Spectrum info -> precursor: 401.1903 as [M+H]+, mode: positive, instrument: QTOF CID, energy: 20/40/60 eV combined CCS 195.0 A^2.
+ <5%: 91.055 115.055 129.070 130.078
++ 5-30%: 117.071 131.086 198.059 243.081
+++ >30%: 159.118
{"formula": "C22H28N2O3S", "groups": "amide; aniline nitrogen; benzene ring", "smiles": "N(CC(=O)NC(C)c1ccc2c(c1)CCCC2)c1cc(S(C)(=O)=O)ccc1C"}
